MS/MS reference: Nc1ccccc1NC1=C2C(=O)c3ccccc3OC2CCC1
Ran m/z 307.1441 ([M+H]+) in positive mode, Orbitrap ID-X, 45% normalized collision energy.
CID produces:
# m/z, int
81.033, 3
105.033, 4
107.049, 2
121.028, 23
129.069, 4
132.068, 8
133.076, 7
145.076, 2
147.080, 3
157.064, 6
171.092, 4
175.075, 5
187.123, 8
199.075, 100
213.102, 7
307.144, 5
